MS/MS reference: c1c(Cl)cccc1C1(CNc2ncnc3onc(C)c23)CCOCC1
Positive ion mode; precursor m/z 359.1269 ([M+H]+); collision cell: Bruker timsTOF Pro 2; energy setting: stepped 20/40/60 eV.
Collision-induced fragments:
  107.0247 : 141
  124.0511 : 52
  125.0159 : 407 <C7H6Cl+>
  127.0550 : 42 <C10H7+>
  128.0626 : 86 <C10H8+>
  129.0703 : 88 <C10H9+>
  141.0705 : 37 <C11H9+>
  144.0937 : 40 <C11H12+>
  151.0622 : 193 <C6H7N4O+>
  163.0315 : 69 <C10H8Cl+>
  163.0615 : 55 <C7H7N4O+>
  359.1273 : 999 <C18H20ClN4O2+>
Collision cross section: 181.7
